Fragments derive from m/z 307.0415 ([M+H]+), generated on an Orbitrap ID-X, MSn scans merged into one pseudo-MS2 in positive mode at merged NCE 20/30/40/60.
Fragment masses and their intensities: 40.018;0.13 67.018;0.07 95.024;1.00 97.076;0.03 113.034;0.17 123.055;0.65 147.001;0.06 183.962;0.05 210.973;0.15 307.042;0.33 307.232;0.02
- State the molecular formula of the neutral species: C13H11ClN4OS
- Structure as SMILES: CCn1nccc1C(=O)Nc1nc2c(Cl)cccc2s1
